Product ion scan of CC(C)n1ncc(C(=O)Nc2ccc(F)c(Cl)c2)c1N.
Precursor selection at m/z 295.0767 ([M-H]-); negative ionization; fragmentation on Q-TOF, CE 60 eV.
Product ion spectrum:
* [82.041:100] C3H4N3-
* [144.001:34] C6H4ClFN-
* [64.006:33] C3N2-
* [65.999:23]
* [108.023:23]
* [65.014:12] C3HN2-
* [83.062:10]
* [88.018:7] C6H2N-
* [65.017:7]
* [107.012:5]
* [81.033:5]
* [144.007:5]
CCS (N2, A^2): 168.6
